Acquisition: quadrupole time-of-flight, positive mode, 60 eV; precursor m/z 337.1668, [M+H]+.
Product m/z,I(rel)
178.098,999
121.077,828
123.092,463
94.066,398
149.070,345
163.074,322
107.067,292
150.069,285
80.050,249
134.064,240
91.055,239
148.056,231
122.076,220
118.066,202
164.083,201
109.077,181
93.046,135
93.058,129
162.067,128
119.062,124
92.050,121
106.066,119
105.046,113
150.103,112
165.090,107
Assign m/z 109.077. C6H9N2+
Give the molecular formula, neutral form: C19H20N4O2
Connectivity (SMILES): Cc1ccc(-c2cc(CN3CCc4nn(C)c(=O)cc4C3)on2)cc1
